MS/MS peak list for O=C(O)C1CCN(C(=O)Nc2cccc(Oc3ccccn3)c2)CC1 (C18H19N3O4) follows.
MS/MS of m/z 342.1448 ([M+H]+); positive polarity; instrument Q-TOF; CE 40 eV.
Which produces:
S over 30% at m/z 213.0663.
M 5 to 30% at m/z 84.0809 112.0762 130.0870.
W up to 5% at m/z 78.0340 94.0655 170.0606 185.0721.
